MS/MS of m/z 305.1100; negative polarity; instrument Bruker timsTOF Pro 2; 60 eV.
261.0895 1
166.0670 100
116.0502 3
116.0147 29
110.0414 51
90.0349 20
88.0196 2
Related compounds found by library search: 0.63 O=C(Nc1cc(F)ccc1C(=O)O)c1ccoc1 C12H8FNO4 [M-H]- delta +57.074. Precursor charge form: [M-H]-. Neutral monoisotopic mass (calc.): 306.1168. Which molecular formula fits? C19H15FN2O. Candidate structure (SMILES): Cc1c(C(=O)Nc2cccc(F)c2)cccc1-c1ccccn1.
